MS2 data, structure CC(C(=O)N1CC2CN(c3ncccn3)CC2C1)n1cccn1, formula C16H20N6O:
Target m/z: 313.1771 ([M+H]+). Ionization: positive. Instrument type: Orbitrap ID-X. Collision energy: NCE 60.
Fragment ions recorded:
strong (>30%): 95.0602 [C5H7N2+] 72.0806 [C4H10N+]
medium (5-30%): 122.0711 [C6H8N3+] 44.0494 [C2H6N+] 191.1292 [C10H15N4+] 146.0712 [C8H8N3+] 68.0493 [C4H6N+] 160.0869 [C9H10N3+] 158.0712 [C9H8N3+]
weak (<5%): 55.0177 [C3H3O+] 108.0555 [C5H6N3+] 69.0445 [C3H5N2+]
